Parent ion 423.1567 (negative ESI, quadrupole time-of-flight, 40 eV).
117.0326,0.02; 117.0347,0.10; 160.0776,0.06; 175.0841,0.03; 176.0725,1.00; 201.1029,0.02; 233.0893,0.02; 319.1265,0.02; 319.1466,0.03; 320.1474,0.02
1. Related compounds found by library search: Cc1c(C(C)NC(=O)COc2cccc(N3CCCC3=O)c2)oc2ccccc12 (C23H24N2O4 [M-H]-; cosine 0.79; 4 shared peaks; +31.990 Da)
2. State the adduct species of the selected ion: [M+HCOO]-
3. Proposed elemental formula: C22H22N2O4
4. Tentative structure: CC(NC(=O)COc1cccc(N2CCCC2=O)c1)c1cc2ccccc2o1
